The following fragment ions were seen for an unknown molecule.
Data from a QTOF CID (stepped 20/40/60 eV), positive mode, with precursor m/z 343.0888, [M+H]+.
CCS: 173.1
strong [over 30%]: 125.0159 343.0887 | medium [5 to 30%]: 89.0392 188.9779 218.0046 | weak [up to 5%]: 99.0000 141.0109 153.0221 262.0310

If [M+H]+ is correct, the neutral compound is 343.0888 - 1.0073 = 342.0815 Da.
Of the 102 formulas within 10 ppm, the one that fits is C15H19ClN2O3S (+3.0 ppm, RDBE 7).
Fragment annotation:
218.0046 C8H9ClNO2S+, loss of C7H11NO
188.9779 C7H6ClO2S+, loss of C8H14N2O
125.0159 C7H6Cl+, loss of C8H14N2O3S; chlorobenzyl
89.0392 C7H5+, loss of C8H15ClN2O3S
Product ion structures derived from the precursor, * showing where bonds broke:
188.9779 *S(=O)(=O)c1c(C)cccc1Cl
125.0159 *c1c(C)cccc1Cl
89.0392 *c1cccc(C)c1*
Taken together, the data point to Cc1cccc(Cl)c1S(=O)(=O)N1CC(NC(=O)C2CCC2)C1 (C15H19ClN2O3S).
